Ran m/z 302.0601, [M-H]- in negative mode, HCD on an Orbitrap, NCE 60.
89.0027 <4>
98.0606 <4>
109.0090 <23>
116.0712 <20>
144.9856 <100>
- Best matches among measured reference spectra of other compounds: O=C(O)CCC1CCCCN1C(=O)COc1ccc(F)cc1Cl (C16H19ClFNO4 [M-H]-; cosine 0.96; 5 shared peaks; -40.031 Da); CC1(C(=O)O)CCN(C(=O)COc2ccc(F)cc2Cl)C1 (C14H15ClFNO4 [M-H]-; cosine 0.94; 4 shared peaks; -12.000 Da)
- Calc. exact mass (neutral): 303.0674
- What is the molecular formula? C13H15ClFNO4
- Product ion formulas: 116.0712 C5H10NO2-, 109.0090 C6H2FO-, 98.0606 C5H8NO-, 89.0027 C6HO-
- Number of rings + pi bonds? 6
- Elucidated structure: CN(CCCC(=O)O)C(=O)COc1ccc(F)cc1Cl
